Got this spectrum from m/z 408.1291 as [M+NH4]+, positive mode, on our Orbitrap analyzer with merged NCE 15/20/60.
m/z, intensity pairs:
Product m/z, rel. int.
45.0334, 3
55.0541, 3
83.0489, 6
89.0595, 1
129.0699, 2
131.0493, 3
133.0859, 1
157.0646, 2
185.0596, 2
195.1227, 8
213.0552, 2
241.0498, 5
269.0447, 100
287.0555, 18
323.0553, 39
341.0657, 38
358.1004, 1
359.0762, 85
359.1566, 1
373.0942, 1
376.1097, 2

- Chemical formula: C19H18O9
- Can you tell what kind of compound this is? Phenylpropanoids and polyketides > Depsides and depsidones
- In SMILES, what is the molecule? COCc1c(O)c(C(=O)O)c(C)c2c1OC(=O)c1c(C)cc(O)c(CO)c1O2
